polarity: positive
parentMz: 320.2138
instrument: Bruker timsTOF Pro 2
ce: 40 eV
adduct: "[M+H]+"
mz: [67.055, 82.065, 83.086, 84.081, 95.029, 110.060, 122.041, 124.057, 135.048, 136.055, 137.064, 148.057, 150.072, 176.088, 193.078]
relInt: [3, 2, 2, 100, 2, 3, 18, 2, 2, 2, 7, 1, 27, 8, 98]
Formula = C18H26FN3O
Smiles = O=C(NCC1CCCC1)N1CCC(Nc2ccc(F)cc2)CC1
